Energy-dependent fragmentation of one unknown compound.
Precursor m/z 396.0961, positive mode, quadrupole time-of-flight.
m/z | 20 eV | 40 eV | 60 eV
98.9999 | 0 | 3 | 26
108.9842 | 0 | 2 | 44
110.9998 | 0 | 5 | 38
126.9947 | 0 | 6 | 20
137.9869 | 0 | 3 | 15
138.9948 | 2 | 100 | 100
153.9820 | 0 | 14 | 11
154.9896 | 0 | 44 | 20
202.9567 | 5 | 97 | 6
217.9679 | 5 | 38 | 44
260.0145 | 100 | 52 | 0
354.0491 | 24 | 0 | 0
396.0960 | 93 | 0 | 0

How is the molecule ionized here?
[M+H]+
Formula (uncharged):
C15H20ClF2N3O3S
Connectivity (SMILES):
CC(C)NS(=O)(=O)c1ccc(Cl)c(C(=O)N2CCNCC2C(F)F)c1
